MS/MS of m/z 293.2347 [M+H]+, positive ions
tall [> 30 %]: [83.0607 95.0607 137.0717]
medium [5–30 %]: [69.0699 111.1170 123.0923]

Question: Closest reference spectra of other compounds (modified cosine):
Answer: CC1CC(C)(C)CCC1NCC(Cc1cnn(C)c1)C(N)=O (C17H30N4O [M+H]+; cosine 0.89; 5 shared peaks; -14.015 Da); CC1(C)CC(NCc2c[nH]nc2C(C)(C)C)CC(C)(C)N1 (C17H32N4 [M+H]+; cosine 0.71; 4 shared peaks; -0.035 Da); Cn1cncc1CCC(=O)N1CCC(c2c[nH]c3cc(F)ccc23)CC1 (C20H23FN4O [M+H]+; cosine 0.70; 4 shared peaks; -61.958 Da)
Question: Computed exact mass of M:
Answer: 292.2263
Question: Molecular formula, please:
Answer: C16H28N4O
Question: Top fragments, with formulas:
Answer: 137.0717 C7H9N2O+; 123.0923 C7H11N2+; 111.1170 C8H15+; 95.0607 C5H7N2+; 83.0607 C4H7N2+
Question: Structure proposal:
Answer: CC1CCC(NCC(Cc2cnn(C)c2)C(N)=O)C(C)C1
Question: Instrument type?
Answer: Bruker timsTOF Pro 2
Question: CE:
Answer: 60 eV
Question: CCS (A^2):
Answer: 165.7
